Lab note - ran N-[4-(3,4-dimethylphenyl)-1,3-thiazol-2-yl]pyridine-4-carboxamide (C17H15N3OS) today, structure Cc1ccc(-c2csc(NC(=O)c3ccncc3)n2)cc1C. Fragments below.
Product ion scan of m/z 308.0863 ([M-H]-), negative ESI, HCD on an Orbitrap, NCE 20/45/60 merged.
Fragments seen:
m/z           rel. int. (%) assignment
308.086       100           C17H14N3OS-
146.035       63
202.056       10            C11H10N2S-
177.012       4
201.048       2             C11H9N2S-
